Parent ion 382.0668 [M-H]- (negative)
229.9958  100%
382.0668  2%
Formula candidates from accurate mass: C12H22N3O5PS2 (+0.6 ppm), C21H18ClNO2S (-1.6 ppm), C8H14ClF4N7O4 (+2.3 ppm), C9H23FN3O6PS2 (-2.4 ppm), C16H15F2N3O4S (-2.8 ppm); 83 CHNOPSFCl formulas within 5 ppm. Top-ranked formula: C16H15F2N3O4S. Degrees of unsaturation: 10. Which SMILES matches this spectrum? COc1ccnc(C[S+]([O-])c2nc3ccc(OC(F)F)cc3[nH]2)c1OC. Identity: pantoprazole. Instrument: Orbitrap ID-X. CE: NCE 15%.
